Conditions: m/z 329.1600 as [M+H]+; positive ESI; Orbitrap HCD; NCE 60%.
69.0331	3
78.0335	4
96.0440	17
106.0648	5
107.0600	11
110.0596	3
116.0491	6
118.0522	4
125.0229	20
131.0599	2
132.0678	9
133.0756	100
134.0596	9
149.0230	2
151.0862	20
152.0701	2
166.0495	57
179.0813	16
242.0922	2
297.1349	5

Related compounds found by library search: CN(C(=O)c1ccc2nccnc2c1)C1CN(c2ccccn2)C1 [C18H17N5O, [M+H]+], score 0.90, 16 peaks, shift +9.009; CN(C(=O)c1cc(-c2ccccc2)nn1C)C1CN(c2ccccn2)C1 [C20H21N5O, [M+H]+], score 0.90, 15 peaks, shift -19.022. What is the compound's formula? C17H20N4O3. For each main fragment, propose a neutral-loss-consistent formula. 179.0813 C9H11N2O2+; 166.0495 C8H8NO3+; 151.0862 C8H11N2O+; 133.0756 C8H9N2+; 96.0440 C5H6NO+. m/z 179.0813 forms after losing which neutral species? C8H10N2O. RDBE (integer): 10. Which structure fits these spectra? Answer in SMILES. COc1cc(=O)n(C)cc1C(=O)N(C)C1CN(c2ccccn2)C1.
